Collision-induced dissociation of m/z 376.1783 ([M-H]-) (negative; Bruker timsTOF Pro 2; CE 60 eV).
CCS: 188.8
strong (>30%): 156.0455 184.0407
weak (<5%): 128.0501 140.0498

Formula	C21H23N5O2
Smiles	CN(C(=O)Cc1cc2ccccc2[nH]c1=O)C1CCCN(c2cccnn2)C1
